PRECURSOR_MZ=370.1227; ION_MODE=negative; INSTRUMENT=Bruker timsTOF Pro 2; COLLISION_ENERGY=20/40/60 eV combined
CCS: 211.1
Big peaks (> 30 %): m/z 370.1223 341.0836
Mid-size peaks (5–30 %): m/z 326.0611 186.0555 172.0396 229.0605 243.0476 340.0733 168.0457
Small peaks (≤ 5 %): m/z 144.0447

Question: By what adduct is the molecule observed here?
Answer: [M-H]-
Question: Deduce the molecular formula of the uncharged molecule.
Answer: C19H21N3O3S
Question: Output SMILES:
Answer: CCOc1cc2c(c3[nH]c(C(=O)NCc4nc(C)cs4)cc13)OC(C)C2
Question: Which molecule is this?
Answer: 5-ethoxy-2-methyl-N-[(4-methyl-1,3-thiazol-2-yl)methyl]-2H,3H,8H-furo[3,2-g]indole-7-carboxamide
